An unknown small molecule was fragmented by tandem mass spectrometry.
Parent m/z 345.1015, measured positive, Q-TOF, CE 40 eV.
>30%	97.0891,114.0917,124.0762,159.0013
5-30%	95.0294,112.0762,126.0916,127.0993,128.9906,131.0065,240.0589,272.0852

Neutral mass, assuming [M+H]+: 345.1015 - 1.0073 = 344.0942 Da.
Accurate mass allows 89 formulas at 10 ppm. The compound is C15H18ClFN2O4 (+0.9 ppm, 7 rings plus double bonds).
Going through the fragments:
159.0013 C7H5ClFO+, loss of C8H14N2O3
131.0065 C6H5ClF+, loss of C9H14N2O4
124.0762 C7H10NO+, loss of C8H9ClFNO3
114.0917 C6H12NO+, loss of C9H7ClFNO3
97.0891 C6H11N+, loss of C9H8ClFNO4
Suggested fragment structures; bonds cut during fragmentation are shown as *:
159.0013 *COc1ccc(Cl)c(F)c1
131.0065 *c1ccc(Cl)c(F)c1
114.0917 *N1CCCC1(*)COC
Final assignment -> 1-[2-(4-chloro-3-fluorophenoxy)acetyl]-2-(methoxymethyl)pyrrolidine-2-carboxamide, C15H18ClFN2O4, COCC1(C(N)=O)CCCN1C(=O)COc1ccc(Cl)c(F)c1
